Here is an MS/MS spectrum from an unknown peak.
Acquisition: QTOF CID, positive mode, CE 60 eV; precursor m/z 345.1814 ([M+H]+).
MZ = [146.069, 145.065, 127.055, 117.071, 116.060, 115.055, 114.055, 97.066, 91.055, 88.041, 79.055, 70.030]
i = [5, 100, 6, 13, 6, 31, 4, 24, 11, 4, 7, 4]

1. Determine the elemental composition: C19H24N2O4
2. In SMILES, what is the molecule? Cc1oc2ccccc2c1CNC(=O)N1CCOC2(CCCOC2)C1
3. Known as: N-[(2-methyl-1-benzofuran-3-yl)methyl]-1,8-dioxa-4-azaspiro[5.5]undecane-4-carboxamide
